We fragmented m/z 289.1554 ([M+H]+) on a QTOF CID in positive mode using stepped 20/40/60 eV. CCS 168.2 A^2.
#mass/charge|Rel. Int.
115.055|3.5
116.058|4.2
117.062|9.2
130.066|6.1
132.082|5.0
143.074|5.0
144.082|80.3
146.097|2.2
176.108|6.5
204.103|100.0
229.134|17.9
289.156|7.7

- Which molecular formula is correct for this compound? C16H20N2O3
- SMILES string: COC(=O)C1CCN(CC(=O)NC2CC2)c2ccccc21
